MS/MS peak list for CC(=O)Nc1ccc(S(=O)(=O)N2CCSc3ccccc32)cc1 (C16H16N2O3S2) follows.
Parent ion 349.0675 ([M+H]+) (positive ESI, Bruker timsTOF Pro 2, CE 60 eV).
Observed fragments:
(118.0657 97) (C8H8N+)
(136.0221 1000) (C7H6NS+)
(138.0140 71)
(138.0163 31)
(151.0420 114)
(151.0475 59)
(152.0526 74) (C8H10NS+)
